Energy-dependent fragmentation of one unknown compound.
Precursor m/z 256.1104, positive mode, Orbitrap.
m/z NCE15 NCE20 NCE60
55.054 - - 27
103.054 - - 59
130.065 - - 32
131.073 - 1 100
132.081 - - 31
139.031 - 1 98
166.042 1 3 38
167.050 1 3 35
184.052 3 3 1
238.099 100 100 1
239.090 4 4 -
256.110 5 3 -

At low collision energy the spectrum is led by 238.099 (C13H17ClNO+); at high energy, 131.073 (C9H9N+) takes over.
Ion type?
[M+H]+
What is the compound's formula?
C13H18ClNO2
What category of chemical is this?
Organoheterocyclic compounds > Oxazinanes
Best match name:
Radafaxine
Structure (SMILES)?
c1(Cl)cccc(C2(O)OCC(C)(C)NC2C)c1
